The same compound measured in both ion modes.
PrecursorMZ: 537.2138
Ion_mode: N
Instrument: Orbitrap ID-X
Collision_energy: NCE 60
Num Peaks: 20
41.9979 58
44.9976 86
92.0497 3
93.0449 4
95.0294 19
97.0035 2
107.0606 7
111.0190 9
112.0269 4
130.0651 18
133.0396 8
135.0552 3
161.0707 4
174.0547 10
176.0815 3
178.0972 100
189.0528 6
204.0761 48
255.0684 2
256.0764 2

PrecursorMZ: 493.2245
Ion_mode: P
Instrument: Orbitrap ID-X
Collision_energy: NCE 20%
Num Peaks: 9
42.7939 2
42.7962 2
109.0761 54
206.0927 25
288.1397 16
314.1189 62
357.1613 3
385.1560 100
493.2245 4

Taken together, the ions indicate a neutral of 492.2156 from 537.2138 as [M+HCOO]-; 492.2172 from 493.2245 as [M+H]+.
1. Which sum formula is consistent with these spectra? C27H29FN4O4
2. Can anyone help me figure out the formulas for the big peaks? from the [M+H]+ precursor, 385.1560 C21H22FN2O4+; 314.1189 C18H17FNO3+; 288.1397 C17H19FNO2+; 206.0927 C10H12N3O2+; 109.0761 C6H9N2+
3. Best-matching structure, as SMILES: COc1cc2c(cc1OC)C(c1ccc(F)cc1)N(C(=O)NC(C)C(=O)NCc1ccccn1)CC2
